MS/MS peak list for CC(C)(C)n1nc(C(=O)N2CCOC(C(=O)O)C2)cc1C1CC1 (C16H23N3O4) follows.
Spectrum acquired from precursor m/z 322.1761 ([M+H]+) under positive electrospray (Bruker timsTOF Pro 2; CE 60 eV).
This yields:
135.056 999 C7H7N2O+
77.039 481
86.061 57 C4H8NO+
80.050 51 C5H6N+
132.066 32 C5H10NO3+
Ion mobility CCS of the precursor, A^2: 174.6
